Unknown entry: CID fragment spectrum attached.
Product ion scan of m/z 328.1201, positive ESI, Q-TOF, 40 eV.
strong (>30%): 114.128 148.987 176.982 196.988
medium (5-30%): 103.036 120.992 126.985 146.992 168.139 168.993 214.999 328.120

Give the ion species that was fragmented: [M+H]+. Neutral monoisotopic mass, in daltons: 327.1116. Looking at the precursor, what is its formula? C13H21F3NO3S+. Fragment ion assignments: 196.988 C6H4F3O2S+, 168.139 C10H18NO+, 148.987 C5H3F2OS+, 114.128 C7H16N+, 103.036 C5H5F2+. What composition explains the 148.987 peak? C5H3F2OS+. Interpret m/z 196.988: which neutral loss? C7H17NO. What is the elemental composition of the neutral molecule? C13H20F3NO3S. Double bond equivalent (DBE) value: 3. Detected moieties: amide; trifluoromethyl. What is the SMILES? CC1CCCN(C(=O)C2CS(=O)(=O)CC2C(F)(F)F)CC1. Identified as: 3-(4-methylazepane-1-carbonyl)-4-(trifluoromethyl)-1lambda6-thiolane-1,1-dione.
